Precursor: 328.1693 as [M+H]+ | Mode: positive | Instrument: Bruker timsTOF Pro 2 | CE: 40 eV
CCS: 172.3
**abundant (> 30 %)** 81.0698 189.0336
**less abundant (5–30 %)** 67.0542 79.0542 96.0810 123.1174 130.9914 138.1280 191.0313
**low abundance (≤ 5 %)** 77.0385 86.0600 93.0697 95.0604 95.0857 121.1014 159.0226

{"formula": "C15H25N3O3S", "smiles": "COCCn1cc(S(=O)(=O)N2CCCC3CCCCC32)cn1"}
